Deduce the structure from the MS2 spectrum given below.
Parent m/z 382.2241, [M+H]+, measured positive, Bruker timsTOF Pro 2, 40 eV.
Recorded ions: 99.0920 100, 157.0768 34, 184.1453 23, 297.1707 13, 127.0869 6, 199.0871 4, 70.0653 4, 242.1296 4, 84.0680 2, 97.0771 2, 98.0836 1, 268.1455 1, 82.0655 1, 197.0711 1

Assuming [M+H]+, what neutral mass results? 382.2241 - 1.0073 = 381.2168 Da.
Mass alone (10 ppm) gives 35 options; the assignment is C21H27N5O2, error +0.9 ppm, RDBE 11.
Proposed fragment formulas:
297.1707 C17H21N4O+, loss of C4H7NO
184.1453 C9H18N3O+, loss of C12H10N2O
157.0768 C10H9N2+, loss of C11H19N3O2
127.0869 C6H11N2O+, loss of C15H17N3O
99.0920 C5H11N2+, loss of C16H17N3O2
This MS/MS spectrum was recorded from O=C(CN1CCN(C(=O)CCc2cnn(-c3ccccc3)c2)CC1)NC1CC1, which has the formula C21H27N5O2.
